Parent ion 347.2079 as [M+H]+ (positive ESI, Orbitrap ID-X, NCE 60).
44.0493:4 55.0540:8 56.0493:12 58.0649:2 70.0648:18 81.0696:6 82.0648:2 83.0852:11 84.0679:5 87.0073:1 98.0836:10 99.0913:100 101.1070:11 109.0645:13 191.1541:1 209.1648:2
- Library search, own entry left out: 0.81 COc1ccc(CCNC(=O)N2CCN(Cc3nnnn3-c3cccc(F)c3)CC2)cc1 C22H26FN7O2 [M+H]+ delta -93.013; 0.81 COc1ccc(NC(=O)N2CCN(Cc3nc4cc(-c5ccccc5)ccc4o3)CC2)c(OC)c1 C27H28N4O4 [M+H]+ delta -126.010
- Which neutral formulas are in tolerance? C18H26N4O3 (+0.4 ppm), C18H34O2S2 (+1.7 ppm), C14H30F3N2O2P (+2.7 ppm), C13H26F4N4O2 (+4.1 ppm); 17 CHNOPSFCl formulas within 5 ppm
- What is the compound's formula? C18H26N4O3
- Structure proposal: O=C(O)C(C(=O)N1CCN(CCc2cnccn2)CC1)C1CCCC1
